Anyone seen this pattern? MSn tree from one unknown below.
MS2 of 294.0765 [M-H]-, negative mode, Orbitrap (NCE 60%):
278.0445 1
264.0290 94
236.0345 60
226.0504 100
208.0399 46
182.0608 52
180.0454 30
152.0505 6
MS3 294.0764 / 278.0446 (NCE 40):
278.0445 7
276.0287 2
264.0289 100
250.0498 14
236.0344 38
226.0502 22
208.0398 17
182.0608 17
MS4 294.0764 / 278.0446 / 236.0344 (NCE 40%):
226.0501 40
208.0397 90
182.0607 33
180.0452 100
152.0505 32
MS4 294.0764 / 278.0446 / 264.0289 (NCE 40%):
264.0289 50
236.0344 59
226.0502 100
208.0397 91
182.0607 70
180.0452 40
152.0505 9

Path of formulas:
C17H12NO4-, minus CH4 gives C16H8NO4-, minus C2H2O gives C14H6NO3-
C17H12NO4-, minus CH4 gives C16H8NO4-, minus CH2 gives C15H6NO4-
Molecular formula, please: C17H13NO4. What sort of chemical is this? Alkaloids and derivatives > Aristolactams. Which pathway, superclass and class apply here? Alkaloids > Tyrosine alkaloids. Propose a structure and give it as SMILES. c12c3cc4ccccc4c1c(O)c(OC)c(OC)c2C(=O)N3. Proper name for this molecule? Piperolactam D. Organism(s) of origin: Piper kadsura, Piper caninum, Piper bantamense, Piper attenuatum, among others.
